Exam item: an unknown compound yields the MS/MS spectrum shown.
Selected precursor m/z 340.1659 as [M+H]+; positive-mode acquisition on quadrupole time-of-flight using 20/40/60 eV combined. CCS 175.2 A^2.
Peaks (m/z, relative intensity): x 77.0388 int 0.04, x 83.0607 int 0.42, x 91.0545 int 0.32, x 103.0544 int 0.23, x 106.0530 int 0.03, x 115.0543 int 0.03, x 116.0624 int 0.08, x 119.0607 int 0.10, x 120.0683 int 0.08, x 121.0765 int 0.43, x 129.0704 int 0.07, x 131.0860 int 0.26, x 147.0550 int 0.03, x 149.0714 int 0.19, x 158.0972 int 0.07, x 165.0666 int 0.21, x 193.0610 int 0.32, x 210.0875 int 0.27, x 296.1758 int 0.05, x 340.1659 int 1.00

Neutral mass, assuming [M+H]+: 340.1659 - 1.0073 = 339.1586 Da.
10 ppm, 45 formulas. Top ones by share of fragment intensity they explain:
C19H21N3O3 +1.0 ppm, 100%
C12H21N9OS -1.0 ppm, 98%
C16H22FN3O4 -2.4 ppm, 98%
C13H22N7O2P +4.0 ppm, 100%
C12H18FN9O2 +5.5 ppm, 100%
Candidate C19H21N3O3 preferred (+1.0 ppm, RDBE 11); candidates such as C13H22N7O2P achieve the same coverage only with more heteroatom kinds.
How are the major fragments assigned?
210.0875 C9H12N3O3+, loss of C10H10
193.0610 C9H9N2O3+, loss of C10H13N
121.0765 C7H9N2+, loss of C12H13NO3
91.0545 C7H7+, loss of C12H15N3O3
83.0607 C4H7N2+, loss of C15H15NO3
The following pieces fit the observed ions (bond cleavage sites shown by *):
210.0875 *N1C(=O)CC(C(=O)O)C1c1nccn1C
193.0610 *C(=O)CC(C(=O)O)C(*)c1nccn1C
83.0607 *c1nccn1C
Everything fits 2-(1-methyl-1H-imidazol-2-yl)-5-oxo-1-[(1-phenylcyclopropyl)methyl]pyrrolidine-3-carboxylic acid, C19H21N3O3, SMILES Cn1ccnc1C1C(C(=O)O)CC(=O)N1CC1(c2ccccc2)CC1.
The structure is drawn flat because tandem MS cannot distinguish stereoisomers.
